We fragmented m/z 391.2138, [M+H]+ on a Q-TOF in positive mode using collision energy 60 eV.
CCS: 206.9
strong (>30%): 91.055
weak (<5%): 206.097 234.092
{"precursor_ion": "C23H27N4O2+", "fragments": "91.055 C7H7+", "diagnostic_ions": "91.055 = benzyl/tropylium", "formula": "C23H26N4O2", "rdbe": "13", "groups": "amide; tertiary amine; benzene ring; indole; piperazine", "smiles": "CNC(=O)CN1CCN(C(=O)c2cn(Cc3ccccc3)c3ccccc23)CC1"}
